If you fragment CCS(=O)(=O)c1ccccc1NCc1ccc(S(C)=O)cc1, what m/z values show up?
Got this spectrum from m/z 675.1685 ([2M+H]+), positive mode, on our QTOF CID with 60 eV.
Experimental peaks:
105.0708	3
107.0494	73
153.0375	100	C8H9OS+
228.0845	40	C14H14NS+
230.0794	3
274.0886	4	C15H16NO2S+
